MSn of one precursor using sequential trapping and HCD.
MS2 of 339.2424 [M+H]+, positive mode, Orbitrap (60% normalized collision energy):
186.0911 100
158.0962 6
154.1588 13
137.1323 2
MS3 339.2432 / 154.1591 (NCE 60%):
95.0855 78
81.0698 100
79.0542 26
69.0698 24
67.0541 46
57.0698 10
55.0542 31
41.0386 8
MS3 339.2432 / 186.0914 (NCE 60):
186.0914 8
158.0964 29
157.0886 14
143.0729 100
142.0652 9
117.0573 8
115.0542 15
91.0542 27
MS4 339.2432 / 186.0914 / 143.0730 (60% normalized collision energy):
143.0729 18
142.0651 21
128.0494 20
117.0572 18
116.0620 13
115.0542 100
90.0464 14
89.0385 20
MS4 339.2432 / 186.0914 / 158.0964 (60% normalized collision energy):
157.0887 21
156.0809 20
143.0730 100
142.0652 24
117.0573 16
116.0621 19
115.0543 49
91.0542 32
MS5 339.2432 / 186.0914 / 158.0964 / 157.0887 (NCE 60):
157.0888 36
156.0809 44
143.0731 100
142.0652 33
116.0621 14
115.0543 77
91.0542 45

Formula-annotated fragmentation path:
C22H31N2O+, minus C12H11NO gives C10H20N+
C22H31N2O+, minus C10H19N gives C12H12NO+, minus C2H3O gives C10H9N+
C22H31N2O+, minus C10H19N gives C12H12NO+, minus CO gives C11H12N+, minus H gives C11H11N+
1. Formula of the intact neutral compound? C22H30N2O
2. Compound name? 2,8-dimethyl-3-[(1,3,3-trimethyl-6-azabicyclo[3.2.1]oct-6-yl)methyl]-4-quinolinol
3. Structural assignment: c1(C)[nH]c2c(C)cccc2c(=O)c1CN1CC2(C)CC1CC(C)(C)C2
